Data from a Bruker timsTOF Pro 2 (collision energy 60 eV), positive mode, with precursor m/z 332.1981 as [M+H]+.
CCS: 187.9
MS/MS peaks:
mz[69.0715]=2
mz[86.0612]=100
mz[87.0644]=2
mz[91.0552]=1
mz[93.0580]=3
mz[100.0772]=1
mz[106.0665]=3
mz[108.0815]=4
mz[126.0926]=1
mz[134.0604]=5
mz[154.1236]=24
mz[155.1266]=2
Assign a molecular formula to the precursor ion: C18H26N3O3+
Fragment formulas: 154.1236 C9H16NO+; 134.0604 C8H8NO+; 108.0815 C7H10N+; 93.0580 C6H7N+; 86.0612 C4H8NO+
What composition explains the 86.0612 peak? C4H8NO+
What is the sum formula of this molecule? C18H25N3O3
Write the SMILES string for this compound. Cc1cc(NC(=O)C2COCCN2CC2CCC2)ccc1C(N)=O
